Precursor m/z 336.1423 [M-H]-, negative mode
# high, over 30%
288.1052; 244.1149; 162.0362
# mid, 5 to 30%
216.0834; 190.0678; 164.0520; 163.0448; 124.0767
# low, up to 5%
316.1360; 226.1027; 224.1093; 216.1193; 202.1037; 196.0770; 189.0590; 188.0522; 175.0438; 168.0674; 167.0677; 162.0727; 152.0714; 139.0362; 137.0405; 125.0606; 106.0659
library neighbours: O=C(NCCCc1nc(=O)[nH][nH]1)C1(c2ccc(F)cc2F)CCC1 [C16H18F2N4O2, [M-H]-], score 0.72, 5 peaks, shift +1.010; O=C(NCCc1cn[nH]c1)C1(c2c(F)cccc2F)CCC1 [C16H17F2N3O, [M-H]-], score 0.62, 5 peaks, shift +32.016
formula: C18H21F2NO3
fragments: 288.1052 C16H15FNO3-, 216.0834 C13H11FNO-, 190.0678 C11H9FNO-, 162.0362 C9H5FNO-, 124.0767 C7H10NO-
smiles: O=C(O)C1CCC(NC(=O)C2(c3c(F)cccc3F)CCC2)CC1
name: 4-[1-(2,6-difluorophenyl)cyclobutaneamido]cyclohexane-1-carboxylic acid
instrument: Bruker timsTOF Pro 2
collision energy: 40 eV
ccs: 177.0
